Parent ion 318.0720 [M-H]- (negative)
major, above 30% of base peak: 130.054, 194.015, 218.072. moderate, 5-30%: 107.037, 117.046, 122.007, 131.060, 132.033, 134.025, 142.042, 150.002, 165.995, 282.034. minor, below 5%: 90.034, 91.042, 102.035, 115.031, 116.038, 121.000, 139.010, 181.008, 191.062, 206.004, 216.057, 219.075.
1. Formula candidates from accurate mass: C15H14FN3O2S (+0.6 ppm), C15H11F6N (-0.9 ppm), C8H14FN9S2 (-1.5 ppm), C11H20ClF2NO3S (-8.7 ppm); 65 CHNOPSFCl formulas within 10 ppm
2. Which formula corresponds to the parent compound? C15H14FN3O2S
3. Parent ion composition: C15H13FN3O2S-
4. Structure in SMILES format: c1cccc2c1S(=O)(=O)NC(CN(C)c1ccccc1F)=N2
5. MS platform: Bruker timsTOF Pro 2
6. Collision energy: 60 eV
7. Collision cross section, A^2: 169.9
